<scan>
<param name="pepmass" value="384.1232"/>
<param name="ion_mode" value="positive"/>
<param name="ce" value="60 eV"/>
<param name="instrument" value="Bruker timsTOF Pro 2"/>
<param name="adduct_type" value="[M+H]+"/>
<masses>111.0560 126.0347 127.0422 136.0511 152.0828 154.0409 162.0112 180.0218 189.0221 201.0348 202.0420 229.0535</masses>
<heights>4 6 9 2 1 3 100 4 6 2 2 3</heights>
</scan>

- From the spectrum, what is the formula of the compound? C19H18ClN5O2
- Proposed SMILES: COc1cc(N2CCN(C(=O)c3cc(Cl)c4ccccc4n3)CC2)ncn1
- What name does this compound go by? 4-chloro-2-[4-(6-methoxypyrimidin-4-yl)piperazine-1-carbonyl]quinoline
